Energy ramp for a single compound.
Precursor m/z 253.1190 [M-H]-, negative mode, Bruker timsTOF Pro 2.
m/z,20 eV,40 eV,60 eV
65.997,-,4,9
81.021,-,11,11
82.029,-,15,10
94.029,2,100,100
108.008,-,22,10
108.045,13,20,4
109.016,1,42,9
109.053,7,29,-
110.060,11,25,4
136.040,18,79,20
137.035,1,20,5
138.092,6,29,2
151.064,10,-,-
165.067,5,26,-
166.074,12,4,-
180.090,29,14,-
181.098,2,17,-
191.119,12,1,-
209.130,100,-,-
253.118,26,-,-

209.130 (C11H17N2O2-) rules the low-energy spectrum, and 94.029 (C5H4NO-) rules the high-energy one.
MS2 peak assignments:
209.130 C11H17N2O2-, 191.119 C11H15N2O-, 181.098 C9H13N2O2-, 180.090 C9H12N2O2-, 166.074 C8H10N2O2-, 165.067 C8H9N2O2-, 137.035 C6H5N2O2-, 136.040 C7H6NO2-
Write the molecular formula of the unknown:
C12H18N2O4
Which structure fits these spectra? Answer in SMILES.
CCCN(CC(=O)O)C(=O)c1c(CC)noc1C
